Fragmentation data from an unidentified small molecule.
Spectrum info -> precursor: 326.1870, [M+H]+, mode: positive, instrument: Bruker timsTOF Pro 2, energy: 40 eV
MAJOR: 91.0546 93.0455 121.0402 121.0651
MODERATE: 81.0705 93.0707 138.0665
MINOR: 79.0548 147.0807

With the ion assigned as [M+H]+, the free molecule has mass 326.1870 - 1.0073 = 325.1797.
Formula: C19H23N3O2, +2.1 ppm, RDBE 10 (one of 27 candidates at 10 ppm).
Proposed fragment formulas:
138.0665 C6H8N3O+, loss of C13H16O
121.0651 C8H9O+, loss of C11H15N3O
121.0402 C6H5N2O+, loss of C13H19NO
93.0455 C5H5N2+, loss of C14H19NO2
91.0546 C7H7+, loss of C12H17N3O2
Fragment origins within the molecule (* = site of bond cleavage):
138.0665 *NC(=O)c1cnc(C)cn1
121.0402 *C(=O)c1cnc(C)cn1
93.0455 *c1cnc(C)cn1
Structure: COc1ccccc1C1(CNC(=O)c2cnc(C)cn2)CCCC1 (C19H23N3O2).
